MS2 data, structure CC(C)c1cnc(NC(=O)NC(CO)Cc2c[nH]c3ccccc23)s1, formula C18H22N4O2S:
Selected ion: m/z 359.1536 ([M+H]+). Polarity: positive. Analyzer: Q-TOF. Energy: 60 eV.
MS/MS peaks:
strong (>30%): 101.0177 127.0335 128.0410 130.0661 143.0648 169.0439
medium (5-30%): 126.0253 126.9971 132.0817 144.0738 153.0124 154.0203
weak (<5%): 84.0813 103.0547 129.0702
CCS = 182.6
